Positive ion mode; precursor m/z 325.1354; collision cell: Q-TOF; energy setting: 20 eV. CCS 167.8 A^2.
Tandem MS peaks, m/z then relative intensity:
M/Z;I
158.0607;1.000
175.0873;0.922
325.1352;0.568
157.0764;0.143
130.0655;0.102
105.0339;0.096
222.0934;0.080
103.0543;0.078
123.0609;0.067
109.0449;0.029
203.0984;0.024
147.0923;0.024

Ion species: [M+H]+. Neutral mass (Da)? 324.1274. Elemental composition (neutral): C19H17FN2O2. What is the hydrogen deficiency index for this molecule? 12. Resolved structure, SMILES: O=C(CCc1ccc(F)cc1)NCc1coc(-c2ccccc2)n1.
